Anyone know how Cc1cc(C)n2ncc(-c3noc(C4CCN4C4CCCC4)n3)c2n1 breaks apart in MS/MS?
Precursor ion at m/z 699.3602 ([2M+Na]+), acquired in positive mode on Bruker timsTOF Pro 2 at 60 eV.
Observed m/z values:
124.1128, 95%
195.0633, 31%
210.0756, 42%
264.0862, 30%
265.0799, 5%
361.1749, 100%
